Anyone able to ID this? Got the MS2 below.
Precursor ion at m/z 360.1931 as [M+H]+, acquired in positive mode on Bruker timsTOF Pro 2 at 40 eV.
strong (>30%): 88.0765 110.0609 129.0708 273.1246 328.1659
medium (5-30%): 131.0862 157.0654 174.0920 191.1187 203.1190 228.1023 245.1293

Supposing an [M+H]+ ion, M works out to 360.1931 - 1.0073 = 359.1858 Da.
10 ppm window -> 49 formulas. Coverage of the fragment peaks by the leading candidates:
C12H25N9O2S +1.8 ppm, 95%
C17H22FN7O -3.2 ppm, 100%
C19H25N3O4 +3.7 ppm, 100%
C13H26N7O3P +6.5 ppm, 95%
C12H22FN9O3 +8.0 ppm, 95%
Rather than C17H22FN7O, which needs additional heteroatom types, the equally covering C19H25N3O4 is selected (+3.7 ppm, RDBE 9).
Fragment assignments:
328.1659 C18H22N3O3+, loss of methanol (CH4O)
273.1246 C15H17N2O3+, loss of C4H9NO
174.0920 C11H12NO+, loss of C8H14N2O3
157.0654 C11H9O+, loss of C8H17N3O3
129.0708 C10H9+, loss of C9H17N3O4
110.0609 C6H8NO+, loss of C13H18N2O3
88.0765 C4H10NO+, loss of C15H16N2O3
Possible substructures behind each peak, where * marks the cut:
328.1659 *CCN1CC(C(=O)N2CC(C(N)=O)C(c3ccccc3)C2)CC1=O
273.1246 *C(=O)CC(*)C(=O)N1CC(C(N)=O)C(c2ccccc2)C1
110.0609 *CCN1CC(*)CC1=O
88.0765 *CN(*)CCOC
Hit: rac-(3R,4S)-1-[1-(2-methoxyethyl)-5-oxopyrrolidine-3-carbonyl]-4-phenylpyrrolidine-3-carboxamide, C19H25N3O4, O=C(N)C1CN(C(=O)C2CC(=O)N(CCOC)C2)CC1c1ccccc1
Note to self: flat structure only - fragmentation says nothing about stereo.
